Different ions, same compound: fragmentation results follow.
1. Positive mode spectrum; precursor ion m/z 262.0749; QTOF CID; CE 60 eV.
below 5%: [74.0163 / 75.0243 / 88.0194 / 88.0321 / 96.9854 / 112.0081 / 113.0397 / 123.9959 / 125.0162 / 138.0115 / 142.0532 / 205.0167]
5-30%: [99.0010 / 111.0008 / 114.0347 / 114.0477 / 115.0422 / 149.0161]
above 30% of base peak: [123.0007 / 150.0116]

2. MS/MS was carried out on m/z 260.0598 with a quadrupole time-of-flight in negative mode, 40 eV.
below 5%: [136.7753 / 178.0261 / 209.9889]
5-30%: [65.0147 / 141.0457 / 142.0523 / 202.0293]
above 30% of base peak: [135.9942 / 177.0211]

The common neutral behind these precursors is 261.0676 from 262.0749 as [M+H]+, 261.0671 from 260.0598 as [M-H]-.
1. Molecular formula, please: C13H12ClN3O
2. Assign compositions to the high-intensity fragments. from the [M-H]- precursor, 177.0211 C9H6ClN2-, 141.0457 C9H5N2-, 65.0147 C3HN2-
3. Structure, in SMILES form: O=C(NC1CC1)c1cc(-c2ccc(Cl)cc2)n[nH]1
